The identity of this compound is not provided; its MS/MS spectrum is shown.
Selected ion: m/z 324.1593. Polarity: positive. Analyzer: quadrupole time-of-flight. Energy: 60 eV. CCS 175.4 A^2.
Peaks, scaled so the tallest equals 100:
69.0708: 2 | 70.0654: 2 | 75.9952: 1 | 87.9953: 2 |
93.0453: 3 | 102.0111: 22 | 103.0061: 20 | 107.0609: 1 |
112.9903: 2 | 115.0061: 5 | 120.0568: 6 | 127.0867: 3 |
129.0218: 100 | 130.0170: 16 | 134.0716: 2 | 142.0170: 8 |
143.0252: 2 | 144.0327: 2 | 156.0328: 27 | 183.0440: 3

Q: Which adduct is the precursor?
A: [M+H]+
Q: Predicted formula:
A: C15H22ClN5O
Q: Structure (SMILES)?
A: C1CCC(N(C)C(=O)N2CCN(c3ncncc3Cl)CC2)C1
